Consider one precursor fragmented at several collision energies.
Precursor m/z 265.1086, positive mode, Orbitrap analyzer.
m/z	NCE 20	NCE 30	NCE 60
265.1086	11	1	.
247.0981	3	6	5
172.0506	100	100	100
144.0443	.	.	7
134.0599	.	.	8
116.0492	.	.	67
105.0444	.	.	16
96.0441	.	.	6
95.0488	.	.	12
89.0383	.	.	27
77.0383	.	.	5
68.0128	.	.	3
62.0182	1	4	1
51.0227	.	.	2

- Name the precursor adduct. [M+H]+
- Product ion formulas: 172.0506 C9H6N3O+
- What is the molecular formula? C15H12N4O
- Please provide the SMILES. O=C(Nc1ccccc1)c1cn[nH]c1-c1ccccn1
